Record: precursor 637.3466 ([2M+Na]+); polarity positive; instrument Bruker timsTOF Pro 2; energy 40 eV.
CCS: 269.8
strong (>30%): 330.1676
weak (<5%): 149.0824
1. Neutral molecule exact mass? 307.1784
2. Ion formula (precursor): C34H50N2NaO8+
3. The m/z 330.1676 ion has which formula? C17H25NNaO4+
4. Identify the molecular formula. C17H25NO4
5. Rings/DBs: 6
6. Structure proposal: COCC(=O)N(Cc1ccc(OC)cc1OC)C(C)C1CC1
